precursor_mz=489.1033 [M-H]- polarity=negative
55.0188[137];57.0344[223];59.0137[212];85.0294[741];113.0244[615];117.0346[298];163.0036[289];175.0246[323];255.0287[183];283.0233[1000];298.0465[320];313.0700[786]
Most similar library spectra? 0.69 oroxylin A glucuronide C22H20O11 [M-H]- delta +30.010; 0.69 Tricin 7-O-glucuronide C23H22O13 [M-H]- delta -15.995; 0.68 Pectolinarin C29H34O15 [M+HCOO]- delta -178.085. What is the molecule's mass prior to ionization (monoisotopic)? 490.1111. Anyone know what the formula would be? C23H22O12. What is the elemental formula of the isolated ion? C23H21O12-. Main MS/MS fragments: 313.0700 C17H13O6-, 175.0246 C6H7O6-, 113.0244 C5H5O3-, 85.0294 C4H5O2-, 57.0344 C3H5O-. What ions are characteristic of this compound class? 175.0246 = glucuronate minus water, 113.0244 = hexuronic-acid or hexose ring fragment, 59.0137 = acetate or sugar cross-ring ion. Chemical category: Phenylpropanoids and polyketides > Flavonoids > Flavonoid glycosides. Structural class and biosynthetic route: Shikimates and Phenylpropanoids; Flavonoids. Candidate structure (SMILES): Oc1c(OC)c(OC2OC(C(=O)O)C(O)C(O)C2O)cc2oc(-c3ccc(OC)cc3)cc(=O)c12. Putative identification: Comanthoside B. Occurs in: Comanthosphace japonica. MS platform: Orbitrap ID-X, MSn scans merged into one pseudo-MS2. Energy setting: merged NCE 15/20/40/60.
